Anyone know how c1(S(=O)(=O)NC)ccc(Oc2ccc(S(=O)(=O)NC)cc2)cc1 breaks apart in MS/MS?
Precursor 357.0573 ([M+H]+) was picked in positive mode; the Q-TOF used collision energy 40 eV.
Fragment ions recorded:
107.0492 (5), 108.0448 (4), 139.0550 (8), 140.0632 (4), 141.0699 (9), 157.0653 (2), 167.0495 (12), 168.0577 (100), 170.0968 (5), 278.0485 (4)
Ion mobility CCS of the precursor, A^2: 193.3
